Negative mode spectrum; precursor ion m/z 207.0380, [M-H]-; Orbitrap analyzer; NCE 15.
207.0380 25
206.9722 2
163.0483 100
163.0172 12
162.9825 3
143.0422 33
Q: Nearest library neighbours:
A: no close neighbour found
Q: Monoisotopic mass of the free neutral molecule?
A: 208.0460
Q: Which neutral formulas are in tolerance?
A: C5H12N4OS2 (+0.1 ppm), C12H10ClF (-1.1 ppm), C10H6F2N2O (+2.2 ppm), C7H7F3N2O2 (-3.3 ppm)
Q: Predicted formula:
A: C7H7F3N2O2
Q: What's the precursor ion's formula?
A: C7H6F3N2O2-
Q: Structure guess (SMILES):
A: Cc1cc(C(F)(F)F)nn1CC(=O)O
